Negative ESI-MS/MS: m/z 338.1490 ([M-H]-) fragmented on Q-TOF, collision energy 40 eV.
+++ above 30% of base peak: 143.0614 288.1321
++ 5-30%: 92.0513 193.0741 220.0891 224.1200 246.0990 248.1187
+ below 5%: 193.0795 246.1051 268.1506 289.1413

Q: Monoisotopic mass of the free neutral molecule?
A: 339.1558
Q: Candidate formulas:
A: C17H20F3N3O (+1.3 ppm), C10H17F4N9 (+5.8 ppm), C11H23ClFN7O2 (-6.8 ppm); 45 CHNOPSFCl formulas within 10 ppm
Q: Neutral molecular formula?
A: C17H20F3N3O
Q: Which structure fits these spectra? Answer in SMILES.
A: OCc1cc2ccccc2nc1NCC1CCN(CC(F)(F)F)C1
